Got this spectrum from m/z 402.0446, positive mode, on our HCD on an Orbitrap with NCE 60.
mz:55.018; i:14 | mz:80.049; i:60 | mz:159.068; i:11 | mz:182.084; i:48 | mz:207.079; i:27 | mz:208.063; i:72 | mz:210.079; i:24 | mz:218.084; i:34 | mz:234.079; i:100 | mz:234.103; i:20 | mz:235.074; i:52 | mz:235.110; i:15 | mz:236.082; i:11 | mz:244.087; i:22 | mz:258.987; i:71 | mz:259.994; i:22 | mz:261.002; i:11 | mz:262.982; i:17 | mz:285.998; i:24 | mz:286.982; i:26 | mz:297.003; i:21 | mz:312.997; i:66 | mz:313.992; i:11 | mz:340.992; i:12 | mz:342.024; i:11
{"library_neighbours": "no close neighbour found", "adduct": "[M+H]+", "neutral_mass": "401.0375", "formula": "C18H16BrN3O3", "smiles": "COC(=O)CCC1N=C(c2ccccn2)c2cc(Br)ccc2NC1=O"}
